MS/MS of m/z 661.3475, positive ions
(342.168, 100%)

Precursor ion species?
[2M+Na]+
Molecular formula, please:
C18H25NO4
Main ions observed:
342.168 C18H25NNaO4+
Instrument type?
Bruker timsTOF Pro 2
Collision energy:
20 eV
Collision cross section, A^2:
258.6
